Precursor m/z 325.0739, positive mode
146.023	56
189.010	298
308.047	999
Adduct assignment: [M+H]+
Candidate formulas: C18H13ClN2O2 (+0.2 ppm), C10H14ClF5N2O2 (+0.7 ppm), C13H14Cl2N6 (+2.9 ppm); 44 CHNOPSFCl formulas within 5 ppm
Molecular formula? C18H13ClN2O2
Give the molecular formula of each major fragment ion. 308.047 C18H11ClNO2+; 189.010 C11H6ClO+; 146.023 C8H4NO2+
Detected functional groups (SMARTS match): amide; benzene ring; aryl chloride
Identify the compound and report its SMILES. NC(=O)c1ccccc1NC(=O)c1cccc2c(Cl)cccc12
Proper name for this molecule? N-[2-(aminocarbonyl)phenyl]-5-chloro-1-naphthamide
MS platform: Orbitrap ID-X
Collision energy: 20% (normalized)
